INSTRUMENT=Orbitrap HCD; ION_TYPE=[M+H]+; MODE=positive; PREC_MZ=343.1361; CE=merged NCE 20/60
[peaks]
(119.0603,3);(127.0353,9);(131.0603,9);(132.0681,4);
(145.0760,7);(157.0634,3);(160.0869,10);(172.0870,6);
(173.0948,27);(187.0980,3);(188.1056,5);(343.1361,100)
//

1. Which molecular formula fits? C18H16F2N4O
2. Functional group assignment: amide, benzene ring, pyridine, pyrazole, aryl fluoride
3. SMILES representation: Cn1cc(-c2cc(CNC(=O)Cc3ccc(F)cc3F)ccn2)cn1
